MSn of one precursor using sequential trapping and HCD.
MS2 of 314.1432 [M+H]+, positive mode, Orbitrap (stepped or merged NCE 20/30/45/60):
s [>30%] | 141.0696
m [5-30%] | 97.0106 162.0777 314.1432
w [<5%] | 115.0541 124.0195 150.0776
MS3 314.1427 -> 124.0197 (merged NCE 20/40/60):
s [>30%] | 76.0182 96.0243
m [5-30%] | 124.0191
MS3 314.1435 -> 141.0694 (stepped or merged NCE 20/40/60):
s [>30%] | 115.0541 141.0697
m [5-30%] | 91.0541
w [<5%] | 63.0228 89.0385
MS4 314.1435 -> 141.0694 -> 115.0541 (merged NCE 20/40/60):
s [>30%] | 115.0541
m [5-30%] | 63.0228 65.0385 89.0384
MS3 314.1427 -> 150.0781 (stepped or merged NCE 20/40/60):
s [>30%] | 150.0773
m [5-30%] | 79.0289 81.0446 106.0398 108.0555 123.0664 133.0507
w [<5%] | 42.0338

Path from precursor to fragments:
C16H20N5S+ -(C5H11N5S)-> C11H9+ -(C2H2)-> C9H7+
- From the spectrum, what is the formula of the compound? C16H19N5S
- Propose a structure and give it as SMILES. Cn1nnnc1SCCCNCc1cccc2ccccc12
